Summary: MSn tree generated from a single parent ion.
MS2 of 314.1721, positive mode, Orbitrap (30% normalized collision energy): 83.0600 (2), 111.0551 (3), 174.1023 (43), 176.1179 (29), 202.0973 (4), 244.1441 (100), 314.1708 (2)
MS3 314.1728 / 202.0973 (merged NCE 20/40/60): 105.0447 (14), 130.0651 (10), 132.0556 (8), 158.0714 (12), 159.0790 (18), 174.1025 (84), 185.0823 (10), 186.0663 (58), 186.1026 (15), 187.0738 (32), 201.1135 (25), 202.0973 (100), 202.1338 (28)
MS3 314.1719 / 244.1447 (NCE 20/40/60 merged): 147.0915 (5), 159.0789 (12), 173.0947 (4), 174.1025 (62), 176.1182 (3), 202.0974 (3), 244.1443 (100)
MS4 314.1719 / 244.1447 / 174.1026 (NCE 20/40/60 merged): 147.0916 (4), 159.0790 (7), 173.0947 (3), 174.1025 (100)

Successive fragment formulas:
C15H20N7O+, minus C4H8N4 gives C11H12N3O+
C15H20N7O+, minus CH2N4 gives C14H18N3O+, minus C4H6O gives C10H12N3+
Question: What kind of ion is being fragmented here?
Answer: [M+H]+
Question: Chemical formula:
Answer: C15H19N7O
Question: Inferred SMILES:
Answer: CC(C)c1nc2ccc(NC(=O)CCCn3cnnn3)cc2[nH]1
